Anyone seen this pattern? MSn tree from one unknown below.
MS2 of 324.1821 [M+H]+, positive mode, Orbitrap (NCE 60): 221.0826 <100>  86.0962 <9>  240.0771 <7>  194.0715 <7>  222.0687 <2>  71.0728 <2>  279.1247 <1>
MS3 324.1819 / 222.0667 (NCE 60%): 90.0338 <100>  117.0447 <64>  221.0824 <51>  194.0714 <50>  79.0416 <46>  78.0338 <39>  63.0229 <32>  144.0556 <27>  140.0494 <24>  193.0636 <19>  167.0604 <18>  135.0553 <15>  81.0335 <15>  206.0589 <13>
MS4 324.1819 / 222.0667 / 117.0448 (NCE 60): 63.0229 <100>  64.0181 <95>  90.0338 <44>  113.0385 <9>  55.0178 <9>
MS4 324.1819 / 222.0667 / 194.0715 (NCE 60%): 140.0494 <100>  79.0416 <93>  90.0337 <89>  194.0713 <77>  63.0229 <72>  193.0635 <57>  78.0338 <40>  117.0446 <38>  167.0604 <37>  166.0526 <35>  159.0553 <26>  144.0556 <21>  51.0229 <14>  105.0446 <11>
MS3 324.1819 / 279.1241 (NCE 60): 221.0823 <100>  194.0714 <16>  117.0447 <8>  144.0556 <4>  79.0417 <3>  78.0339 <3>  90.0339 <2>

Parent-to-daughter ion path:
C18H22N5O+, minus C5H14N2 gives C13H8N3O+, minus C6H3NO gives C7H5N2+
C18H22N5O+, minus C5H14N2 gives C13H8N3O+, minus CO gives C12H8N3+
C18H22N5O+, minus C2H7N gives C16H15N4O+
Question: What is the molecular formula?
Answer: C18H21N5O
Question: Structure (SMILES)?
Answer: CC(CN(C)C)NC(=O)c1cccc2[nH]c(-c3ccncc3)nc12
